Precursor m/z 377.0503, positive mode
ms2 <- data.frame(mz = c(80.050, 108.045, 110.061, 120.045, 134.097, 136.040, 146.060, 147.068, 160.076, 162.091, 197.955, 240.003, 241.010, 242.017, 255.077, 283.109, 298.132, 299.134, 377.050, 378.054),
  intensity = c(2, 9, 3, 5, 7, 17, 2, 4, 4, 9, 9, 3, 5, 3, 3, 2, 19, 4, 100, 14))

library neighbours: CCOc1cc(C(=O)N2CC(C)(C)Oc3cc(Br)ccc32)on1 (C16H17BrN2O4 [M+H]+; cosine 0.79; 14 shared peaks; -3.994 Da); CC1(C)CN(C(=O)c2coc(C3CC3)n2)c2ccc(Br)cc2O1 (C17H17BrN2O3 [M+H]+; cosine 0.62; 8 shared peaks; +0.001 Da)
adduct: [M+H]+
neutral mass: 376.0423
formula: C17H17BrN2O3
neutral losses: Br (a bromine radical) to 298.132
smiles: CC1(C)CN(C(=O)c2cc(C3CC3)no2)c2ccc(Br)cc2O1
instrument: Bruker timsTOF Pro 2
collision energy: stepped 20/40/60 eV
ccs: 180.6
